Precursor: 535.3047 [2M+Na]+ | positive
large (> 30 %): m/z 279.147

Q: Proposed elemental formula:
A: C16H20N2O
Q: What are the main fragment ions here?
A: 279.147 C16H20N2NaO+
Q: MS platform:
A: Bruker timsTOF Pro 2
Q: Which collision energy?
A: stepped 20/40/60 eV
Q: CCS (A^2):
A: 242.3
